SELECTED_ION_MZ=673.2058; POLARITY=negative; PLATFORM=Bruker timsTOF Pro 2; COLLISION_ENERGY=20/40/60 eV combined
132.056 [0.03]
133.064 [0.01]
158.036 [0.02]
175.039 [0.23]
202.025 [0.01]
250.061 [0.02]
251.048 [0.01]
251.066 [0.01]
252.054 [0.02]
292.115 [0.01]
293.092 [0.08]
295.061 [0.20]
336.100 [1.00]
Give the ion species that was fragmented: [2M-H]-
What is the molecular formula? C18H15N3O4
Which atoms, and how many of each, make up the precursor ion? C36H29N6O8-
Which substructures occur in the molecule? amide; benzene ring
Which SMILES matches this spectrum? C=CCOc1ccc(C(=O)Nc2cccc(-c3noc(=O)[nH]3)c2)cc1
